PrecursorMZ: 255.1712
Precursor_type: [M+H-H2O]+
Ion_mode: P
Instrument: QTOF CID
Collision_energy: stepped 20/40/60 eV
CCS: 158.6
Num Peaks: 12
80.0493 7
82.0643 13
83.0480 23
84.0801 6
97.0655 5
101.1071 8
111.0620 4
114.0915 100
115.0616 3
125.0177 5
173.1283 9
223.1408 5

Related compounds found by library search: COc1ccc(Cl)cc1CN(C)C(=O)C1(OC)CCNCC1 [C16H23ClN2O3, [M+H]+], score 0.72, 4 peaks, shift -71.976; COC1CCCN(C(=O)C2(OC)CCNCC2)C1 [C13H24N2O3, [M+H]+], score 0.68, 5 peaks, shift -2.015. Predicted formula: C13H24N2O4. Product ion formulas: 114.0915 C6H12NO+; 83.0480 C5H7O+; 82.0643 C5H8N+. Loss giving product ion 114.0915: C7H11NO2. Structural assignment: O=C(NC)C1(COC)CCCN1C(=O)CC(C)(C)O.
